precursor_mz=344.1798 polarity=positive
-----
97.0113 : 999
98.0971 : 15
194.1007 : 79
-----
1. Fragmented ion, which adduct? [M+H]+
2. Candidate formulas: C19H25N3OS (+2.0 ppm), C10H26ClN7O4 (-2.8 ppm), C17H30NO2PS (-2.8 ppm), C11H21F4N7O (-5.4 ppm), C10H25N5O8 (+6.4 ppm); 42 CHNOPSFCl formulas within 10 ppm
3. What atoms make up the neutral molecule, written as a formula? C19H25N3OS
4. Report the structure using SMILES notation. NC(=O)c1ccc(CNCC2CCN(Cc3cccs3)CC2)cc1
5. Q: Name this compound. 4-{[({1-[(thiophen-2-yl)methyl]piperidin-4-yl}methyl)amino]methyl}benzamide
6. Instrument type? Bruker timsTOF Pro 2
7. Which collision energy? 40 eV
8. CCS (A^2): 176.1
